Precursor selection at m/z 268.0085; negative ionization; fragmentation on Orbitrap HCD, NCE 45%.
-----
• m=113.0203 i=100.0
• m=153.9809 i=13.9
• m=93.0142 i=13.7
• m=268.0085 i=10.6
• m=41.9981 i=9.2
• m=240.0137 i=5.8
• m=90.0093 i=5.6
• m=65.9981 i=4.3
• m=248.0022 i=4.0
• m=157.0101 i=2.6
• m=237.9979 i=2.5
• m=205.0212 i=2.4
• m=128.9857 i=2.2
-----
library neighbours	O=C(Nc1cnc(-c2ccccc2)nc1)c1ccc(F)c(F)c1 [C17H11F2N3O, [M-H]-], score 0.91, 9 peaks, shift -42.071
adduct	[M-H]-
neutral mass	269.0167
candidate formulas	C11H8FNO4S (-0.1 ppm), C7H13ClN3O2PS (+1.2 ppm), C10H6F2N3O2P (-2.9 ppm), C11H6ClF2N3O (-3.6 ppm), C14H7NO3S (+4.1 ppm); 17 CHNOPSFCl formulas within 5 ppm
formula	C11H6ClF2N3O
diagnostic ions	41.9981 = cyanate
smiles	O=C(Nc1cnc(Cl)nc1)c1ccc(F)c(F)c1
